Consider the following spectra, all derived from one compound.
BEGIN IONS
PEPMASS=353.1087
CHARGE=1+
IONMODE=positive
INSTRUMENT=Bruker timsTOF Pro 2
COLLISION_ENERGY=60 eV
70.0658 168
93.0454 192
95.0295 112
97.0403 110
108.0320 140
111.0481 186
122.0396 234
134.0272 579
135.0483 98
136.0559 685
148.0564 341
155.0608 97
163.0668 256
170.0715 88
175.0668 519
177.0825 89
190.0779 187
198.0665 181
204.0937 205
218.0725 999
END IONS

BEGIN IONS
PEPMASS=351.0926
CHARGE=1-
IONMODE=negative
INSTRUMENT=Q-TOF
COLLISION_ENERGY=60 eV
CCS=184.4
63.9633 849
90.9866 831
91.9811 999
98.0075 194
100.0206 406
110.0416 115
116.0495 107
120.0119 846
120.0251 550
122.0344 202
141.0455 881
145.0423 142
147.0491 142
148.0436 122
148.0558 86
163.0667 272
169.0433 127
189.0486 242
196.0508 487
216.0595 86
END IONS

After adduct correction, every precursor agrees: 352.1014 from 353.1087 as [M+H]+, 352.0999 from 351.0926 as [M-H]-.
Molecular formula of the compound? C15H17FN4O3S
Which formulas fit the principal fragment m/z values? from the [M+H]+ precursor, 218.0725 C11H9FN3O+, 204.0937 C11H11FN3+, 175.0668 C10H8FN2+, 163.0668 C9H8FN2+, 134.0272 C4H8NO2S+
Annotation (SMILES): Cc1c(NC(=O)CN2CCCS2(=O)=O)cnn1-c1ccccc1F
